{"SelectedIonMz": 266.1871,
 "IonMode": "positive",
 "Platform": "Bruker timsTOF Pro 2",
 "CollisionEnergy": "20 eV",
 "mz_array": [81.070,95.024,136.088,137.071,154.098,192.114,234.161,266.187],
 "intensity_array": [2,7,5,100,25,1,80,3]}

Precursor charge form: [M+H]+. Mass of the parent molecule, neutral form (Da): 265.1790. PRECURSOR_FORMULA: C14H24N3O2+. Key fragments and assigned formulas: 234.161 C13H20N3O+; 154.098 C7H12N3O+; 137.071 C7H9N2O+. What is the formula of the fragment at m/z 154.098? C7H12N3O+. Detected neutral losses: CH4O (methanol) to 234.161. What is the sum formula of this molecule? C14H23N3O2. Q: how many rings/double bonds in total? 5. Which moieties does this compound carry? amide, methoxy, pyrazole. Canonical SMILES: COC1(C(C)NC(=O)c2ccn(C(C)C)n2)CCC1.
